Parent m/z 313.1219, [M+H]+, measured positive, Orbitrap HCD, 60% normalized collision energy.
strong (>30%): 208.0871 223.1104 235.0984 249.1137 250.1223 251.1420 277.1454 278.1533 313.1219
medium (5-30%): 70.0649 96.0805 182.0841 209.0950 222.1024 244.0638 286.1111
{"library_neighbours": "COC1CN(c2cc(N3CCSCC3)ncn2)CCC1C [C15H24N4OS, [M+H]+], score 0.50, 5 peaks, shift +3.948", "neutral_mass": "312.1142", "formula": "C17H17ClN4", "fragments": "278.1533 C17H18N4+, 277.1454 C17H17N4+, 250.1223 C15H14N4+, 249.1137 C15H13N4+, 235.0984 C14H11N4+, 209.0950 C13H11N3+, 208.0871 C13H10N3+, 70.0649 C4H8N+", "diagnostic_ions": "70.0649 = pyrrolinium (proline/pyrrolidine immonium)", "smiles": "Cc1cc(N2CCCC2)n2ncc(-c3ccccc3Cl)c2n1"}
